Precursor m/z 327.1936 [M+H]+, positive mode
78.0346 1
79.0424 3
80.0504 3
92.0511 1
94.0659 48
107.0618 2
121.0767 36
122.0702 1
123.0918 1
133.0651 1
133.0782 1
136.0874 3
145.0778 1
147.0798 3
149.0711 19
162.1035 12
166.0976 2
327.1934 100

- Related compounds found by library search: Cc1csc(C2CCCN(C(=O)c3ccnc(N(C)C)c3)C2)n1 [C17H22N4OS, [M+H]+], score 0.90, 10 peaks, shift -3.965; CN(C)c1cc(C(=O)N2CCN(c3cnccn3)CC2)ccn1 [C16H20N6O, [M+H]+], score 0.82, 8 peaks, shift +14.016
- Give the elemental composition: C17H22N6O
- Write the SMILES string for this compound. CN(C)c1cc(C(=O)N2CCCC(c3ccnc(N)n3)C2)ccn1
- Which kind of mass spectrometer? Bruker timsTOF Pro 2
- CE: stepped 20/40/60 eV
